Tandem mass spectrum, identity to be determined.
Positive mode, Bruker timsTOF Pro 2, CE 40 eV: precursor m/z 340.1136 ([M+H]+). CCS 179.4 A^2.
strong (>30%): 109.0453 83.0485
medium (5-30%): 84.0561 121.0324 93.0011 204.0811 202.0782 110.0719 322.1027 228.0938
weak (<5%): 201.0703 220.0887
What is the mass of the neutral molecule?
339.1053
What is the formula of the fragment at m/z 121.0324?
C4H9O2S+
What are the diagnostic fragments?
109.0453 = fluorobenzyl
MolecularFormula:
C15H18FN3O3S
Functional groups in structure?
amide; sulfone; benzene ring; pyrazole; aryl fluoride
Putative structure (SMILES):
N(C(=O)Cc1cccc(F)c1)c1ccn(CCS(=O)(=O)CC)n1
What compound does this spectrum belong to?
N-{1-[2-(ethanesulfonyl)ethyl]-1H-pyrazol-3-yl}-2-(3-fluorophenyl)acetamide
